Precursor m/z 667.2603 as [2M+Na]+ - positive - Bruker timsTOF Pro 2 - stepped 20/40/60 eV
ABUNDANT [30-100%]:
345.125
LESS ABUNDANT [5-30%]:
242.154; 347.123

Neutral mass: 322.1351
Determine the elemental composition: C16H22N2O3S
Identify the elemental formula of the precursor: C32H44N4NaO6S2+
Peak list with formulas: 242.154 C16H20NO+
Connectivity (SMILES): Cc1ccccc1C1CC1C(=O)N1CCCC1CS(N)(=O)=O
